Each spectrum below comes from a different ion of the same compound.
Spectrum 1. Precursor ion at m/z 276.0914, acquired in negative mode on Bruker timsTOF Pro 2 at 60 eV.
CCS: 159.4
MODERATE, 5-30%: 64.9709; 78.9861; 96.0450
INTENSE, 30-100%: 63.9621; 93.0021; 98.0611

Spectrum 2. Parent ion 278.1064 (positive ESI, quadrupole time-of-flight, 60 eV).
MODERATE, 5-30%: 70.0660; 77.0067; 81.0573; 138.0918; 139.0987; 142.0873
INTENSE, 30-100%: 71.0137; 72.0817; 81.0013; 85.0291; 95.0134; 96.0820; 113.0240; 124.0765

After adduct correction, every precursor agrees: 277.0987 from 276.0914 as [M-H]-; 277.0991 from 278.1064 as [M+H]+.
Question: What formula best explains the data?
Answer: C11H19NO5S
Question: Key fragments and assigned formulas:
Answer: from the [M-H]- precursor, 98.0611 C5H8NO-, 93.0021 C2H5O2S-, 78.9861 CH3O2S-, 64.9709 HO2S-, 63.9621 O2S-
Question: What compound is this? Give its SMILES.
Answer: CCS(=O)(=O)CC(C)N(C)C(=O)C1CC1C(=O)O
Question: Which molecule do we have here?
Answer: 2-{[1-(ethanesulfonyl)propan-2-yl](methyl)carbamoyl}cyclopropane-1-carboxylic acid
